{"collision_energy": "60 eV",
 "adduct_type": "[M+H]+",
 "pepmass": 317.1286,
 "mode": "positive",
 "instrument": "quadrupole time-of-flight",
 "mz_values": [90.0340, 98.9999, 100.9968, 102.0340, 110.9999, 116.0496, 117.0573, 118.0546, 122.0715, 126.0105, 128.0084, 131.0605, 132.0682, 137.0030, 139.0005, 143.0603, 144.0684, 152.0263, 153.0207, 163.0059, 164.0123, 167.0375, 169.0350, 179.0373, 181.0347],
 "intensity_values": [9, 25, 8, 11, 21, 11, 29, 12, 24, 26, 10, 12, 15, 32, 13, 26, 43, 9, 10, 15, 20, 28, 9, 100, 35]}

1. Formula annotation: C15H17ClN6
2. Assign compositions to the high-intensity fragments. 179.0373 C9H8ClN2+; 167.0375 C8H8ClN2+; 164.0123 C8H5ClN2+; 163.0059 C8H4ClN2+; 144.0684 C9H8N2+; 143.0603 C9H7N2+; 132.0682 C8H8N2+; 122.0715 C6H8N3+
3. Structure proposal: Cn1c(CNC2CCc3ncnn3C2)nc2cc(Cl)ccc21
4. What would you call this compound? N-[(5-chloro-1-methyl-1H-1,3-benzodiazol-2-yl)methyl]-5H,6H,7H,8H-[1,2,4]triazolo[1,5-a]pyridin-6-amine
